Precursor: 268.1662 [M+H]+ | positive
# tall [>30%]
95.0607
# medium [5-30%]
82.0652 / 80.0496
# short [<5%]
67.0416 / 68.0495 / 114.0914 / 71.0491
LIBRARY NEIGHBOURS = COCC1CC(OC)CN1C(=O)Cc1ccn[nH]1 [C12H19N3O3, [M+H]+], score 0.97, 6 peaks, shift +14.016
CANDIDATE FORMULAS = C13H21N3O3 (+2.4 ppm), C11H23F2N3S (+3.2 ppm), C11H26NO4P (-3.8 ppm); 10 CHNOPSFCl formulas within 10 ppm
FORMULA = C13H21N3O3
RDBE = 5
SMILES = COCC1CC(OC)CN1C(=O)Cc1ccn(C)n1
INSTRUMENT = Bruker timsTOF Pro 2
COLLISION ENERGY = 60 eV
CCS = 159.4
